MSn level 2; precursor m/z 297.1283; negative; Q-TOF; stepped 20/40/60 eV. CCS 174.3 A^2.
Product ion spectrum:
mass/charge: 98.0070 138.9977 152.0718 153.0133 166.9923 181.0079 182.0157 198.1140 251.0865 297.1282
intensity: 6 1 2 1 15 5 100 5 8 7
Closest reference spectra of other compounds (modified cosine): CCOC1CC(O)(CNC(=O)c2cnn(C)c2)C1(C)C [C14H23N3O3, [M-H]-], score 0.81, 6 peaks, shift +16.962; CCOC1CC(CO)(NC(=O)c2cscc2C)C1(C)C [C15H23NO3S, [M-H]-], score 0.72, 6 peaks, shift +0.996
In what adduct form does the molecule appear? [M-H]-
Based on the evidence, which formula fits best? C14H22N2O3S
Molecular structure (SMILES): CCOC1CC(O)(CNC(=O)c2csnc2C)C1(C)C
